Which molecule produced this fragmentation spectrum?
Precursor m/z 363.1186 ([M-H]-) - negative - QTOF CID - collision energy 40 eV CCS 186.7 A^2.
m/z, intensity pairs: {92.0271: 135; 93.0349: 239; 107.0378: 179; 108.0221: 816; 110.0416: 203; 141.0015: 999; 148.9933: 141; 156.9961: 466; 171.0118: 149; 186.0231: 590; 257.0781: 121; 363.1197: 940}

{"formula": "C18H21FN2O3S", "smiles": "COc1ccccc1S(=O)(=O)NCC1CCN(c2ccc(F)cc2)C1"}
